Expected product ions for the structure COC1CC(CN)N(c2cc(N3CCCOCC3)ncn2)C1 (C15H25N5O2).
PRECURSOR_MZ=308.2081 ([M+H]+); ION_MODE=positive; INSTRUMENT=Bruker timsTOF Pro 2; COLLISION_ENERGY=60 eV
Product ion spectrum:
219.125[1.000] / 207.125[0.881] / 235.120[0.553] / 259.157[0.399] / 291.183[0.303] / 187.099[0.218] / 135.068[0.215] / 161.084[0.202] / 147.072[0.196] / 149.083[0.167] / 233.141[0.166] / 201.115[0.145] / 247.156[0.132] / 191.103[0.130] / 160.084[0.113] / 107.061[0.112]
